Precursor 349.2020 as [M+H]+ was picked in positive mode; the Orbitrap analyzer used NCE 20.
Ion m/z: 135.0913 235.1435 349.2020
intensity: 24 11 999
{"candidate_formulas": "C21H32S2 (+0.5 ppm), C21H24N4O (-0.8 ppm), C18H30F2O2S (+3.6 ppm); 17 CHNOPSFCl formulas within 5 ppm", "formula": "C21H24N4O", "smiles": "c12nc(C)[nH]c1CC(C(=O)N1CCC(C#N)(c3ccccc3)CC1)CC2"}
